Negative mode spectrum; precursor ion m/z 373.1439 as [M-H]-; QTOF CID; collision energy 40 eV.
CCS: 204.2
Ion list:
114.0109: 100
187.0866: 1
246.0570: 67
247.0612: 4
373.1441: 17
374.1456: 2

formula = C19H23ClN4O2
smiles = CC(=O)N1CCN(Cc2ccc(NC(=O)c3cc(Cl)cn3C)cc2)CC1
